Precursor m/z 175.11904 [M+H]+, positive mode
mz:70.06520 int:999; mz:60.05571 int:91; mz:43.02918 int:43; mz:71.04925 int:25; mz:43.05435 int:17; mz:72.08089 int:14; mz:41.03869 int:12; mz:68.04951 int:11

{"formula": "C6H14N4O2", "precursor_ion": "C6H15N4O2+", "np_class": "Amino acids and Peptides / Small peptides / Aminoacids", "name": "Arginine", "smiles": "OC(=O)C(N)CCCN=C(N)N", "instrument": "Orbitrap ID-X", "collision_energy": "NCE 60"}
